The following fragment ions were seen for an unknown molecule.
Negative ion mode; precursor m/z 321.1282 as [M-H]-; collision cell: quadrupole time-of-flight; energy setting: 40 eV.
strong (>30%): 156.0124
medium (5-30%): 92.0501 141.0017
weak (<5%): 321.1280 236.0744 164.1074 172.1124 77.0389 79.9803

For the [M-H]- case the neutral comes to 321.1282 + 1.0073 = 322.1355 Da.
Elemental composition C16H22N2O3S (+1.1 ppm, RDBE 7), picked from 45 formulas within 10 ppm.
Assigned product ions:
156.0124 C6H6NO2S-, loss of C10H15NO
141.0017 C6H5O2S-, loss of C10H16N2O
92.0501 C6H6N-, loss of C10H15NO3S
Which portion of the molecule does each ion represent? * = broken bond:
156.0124 *NS(=O)(=O)c1ccccc1
141.0017 *S(=O)(=O)c1ccccc1
With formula C16H22N2O3S, the structure that explains the spectrum is C=CCNC(=O)C1(NS(=O)(=O)c2ccccc2)CCCCC1.
